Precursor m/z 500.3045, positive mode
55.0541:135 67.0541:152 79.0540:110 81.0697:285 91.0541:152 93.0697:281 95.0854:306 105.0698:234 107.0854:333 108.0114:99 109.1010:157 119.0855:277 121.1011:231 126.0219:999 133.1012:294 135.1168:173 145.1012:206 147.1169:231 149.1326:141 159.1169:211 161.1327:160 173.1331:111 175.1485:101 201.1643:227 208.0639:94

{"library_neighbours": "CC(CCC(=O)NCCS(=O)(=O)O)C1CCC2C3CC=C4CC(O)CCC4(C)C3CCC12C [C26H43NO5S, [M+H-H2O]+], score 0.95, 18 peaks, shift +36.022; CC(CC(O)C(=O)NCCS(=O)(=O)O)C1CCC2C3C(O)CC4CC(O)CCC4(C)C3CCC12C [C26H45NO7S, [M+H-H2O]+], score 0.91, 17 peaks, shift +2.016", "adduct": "[M+H]+", "neutral_mass": "499.2968", "formula": "C26H45NO6S", "precursor_ion": "C26H46NO6S+", "class": "Lipids and lipid-like molecules > Steroids and steroid derivatives > Bile acids, alcohols and derivatives", "np_class": "Terpenoids; Steroids", "smiles": "CC(CCC(=O)NCCS(=O)(=O)O)C1CCC2C3C(O)CC4CC(O)CCC4(C)C3CCC12C", "instrument": "Orbitrap ID-X", "collision_energy": "NCE 60"}
